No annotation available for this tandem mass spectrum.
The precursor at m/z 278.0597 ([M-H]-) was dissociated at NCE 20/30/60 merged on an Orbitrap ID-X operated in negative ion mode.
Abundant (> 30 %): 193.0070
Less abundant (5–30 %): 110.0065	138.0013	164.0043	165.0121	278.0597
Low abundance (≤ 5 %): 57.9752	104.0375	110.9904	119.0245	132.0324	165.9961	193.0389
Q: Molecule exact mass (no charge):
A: 279.0678
Q: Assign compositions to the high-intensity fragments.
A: 193.0070 C8H5N2O2S-, 165.0121 C7H5N2OS-, 164.0043 C7H4N2OS-, 138.0013 C6H4NOS-
Q: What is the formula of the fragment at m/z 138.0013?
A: C6H4NOS-
Q: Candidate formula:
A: C12H13N3O3S
Q: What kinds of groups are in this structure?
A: urea; benzene ring; thiazole
Q: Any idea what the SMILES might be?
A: CC(C)NC(=O)Nc1nc2cc3c(cc2s1)OCO3
